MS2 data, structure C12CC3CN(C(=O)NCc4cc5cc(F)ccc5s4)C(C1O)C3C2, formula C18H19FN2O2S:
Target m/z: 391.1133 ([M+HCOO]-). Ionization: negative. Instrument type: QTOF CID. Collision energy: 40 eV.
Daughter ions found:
mass:
151.0028,345.1092,206.0086,165.1034,138.0950,193.0972
abundance:
100,31,12,6,3,3
annotation:
C8H4FS-,C18H18FN2O2S-,C10H5FNOS-,C9H13N2O-,-,C10H13N2O2-
